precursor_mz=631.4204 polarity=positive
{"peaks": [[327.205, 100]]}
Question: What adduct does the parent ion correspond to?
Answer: [2M+Na]+
Question: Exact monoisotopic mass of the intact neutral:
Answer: 304.2151
Question: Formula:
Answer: C18H28N2O2
Question: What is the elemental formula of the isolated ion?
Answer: C36H56N4NaO4+
Question: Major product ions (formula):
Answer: 327.205 C18H28N2NaO2+
Question: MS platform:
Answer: Bruker timsTOF Pro 2
Question: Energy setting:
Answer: stepped 20/40/60 eV
Question: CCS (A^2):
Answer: 262.0
